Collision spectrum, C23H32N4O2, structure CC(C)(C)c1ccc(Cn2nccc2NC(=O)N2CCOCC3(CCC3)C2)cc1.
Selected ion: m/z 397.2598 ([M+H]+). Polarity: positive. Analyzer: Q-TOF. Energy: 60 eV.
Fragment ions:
m/z|norm. int.|annotation
77.0388|3|C6H5+
79.0546|5|C6H7+
81.0701|6|C6H9+
91.0543|14|C7H7+
103.0544|2|
104.0620|5|C8H8+
105.0702|40|C8H9+
107.0858|8|C8H11+
115.0543|4|C9H7+
117.0703|69|C9H9+
119.0860|50|C9H11+
122.0356|3|C5H4N3O+
131.0862|6|C10H11+
132.0939|100|C10H12+
145.1018|3|C11H13+
147.1174|62|C11H15+
CCS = 208.1
